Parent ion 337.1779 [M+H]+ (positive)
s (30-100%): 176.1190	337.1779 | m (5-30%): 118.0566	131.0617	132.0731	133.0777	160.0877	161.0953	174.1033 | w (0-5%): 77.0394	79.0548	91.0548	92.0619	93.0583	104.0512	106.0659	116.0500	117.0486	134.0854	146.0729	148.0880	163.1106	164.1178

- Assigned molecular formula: C18H20N6O
- For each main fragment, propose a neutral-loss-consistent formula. 176.1190 C10H14N3+; 174.1033 C10H12N3+; 160.0877 C9H10N3+; 133.0777 C8H9N2+; 131.0617 C8H7N2+
- Output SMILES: Cc1cc(C(=O)N2CCCC2c2ccc(N(C)C)nn2)ncc1C#N
- Instrument: Bruker timsTOF Pro 2
- Which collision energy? 20/40/60 eV combined
- Collision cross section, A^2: 186.3
